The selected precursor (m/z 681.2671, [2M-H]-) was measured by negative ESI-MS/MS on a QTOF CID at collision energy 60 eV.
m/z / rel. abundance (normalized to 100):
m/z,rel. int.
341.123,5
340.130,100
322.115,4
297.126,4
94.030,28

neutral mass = 341.1376
formula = C18H19N3O4
smiles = Oc1ccc(C(=O)Nc2cccc(C(=O)N3CCOCC3)c2C)cn1
